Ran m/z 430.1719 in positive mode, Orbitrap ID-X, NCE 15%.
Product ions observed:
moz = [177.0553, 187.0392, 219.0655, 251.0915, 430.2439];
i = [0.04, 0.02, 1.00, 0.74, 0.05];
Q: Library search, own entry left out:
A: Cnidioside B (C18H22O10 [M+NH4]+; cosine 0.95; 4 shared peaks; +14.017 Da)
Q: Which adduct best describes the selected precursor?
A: [M+NH4]+
Q: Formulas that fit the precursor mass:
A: C19H26FN2O3PS (-1.2 ppm), C19H24O10 (+2.7 ppm), C13H17FN10O5 (+3.2 ppm), C16H27F2N2O4PS (-4.0 ppm), C19H25ClN2O6 (-4.9 ppm); 89 CHNOPSFCl formulas within 5 ppm
Q: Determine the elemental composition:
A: C19H24O10
Q: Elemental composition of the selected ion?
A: C19H28NO10+
Q: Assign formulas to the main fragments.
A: 251.0915 C13H15O5+, 219.0655 C12H11O4+, 177.0553 C10H9O3+
Q: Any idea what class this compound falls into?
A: Carbohydrates and carbohydrate conjugates
Q: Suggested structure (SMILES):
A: COC(=O)CCc1cc2ccoc2c(OC)c1OC1OC(CO)C(O)C(O)C1O
Q: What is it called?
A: Cnidioside B methyl ester
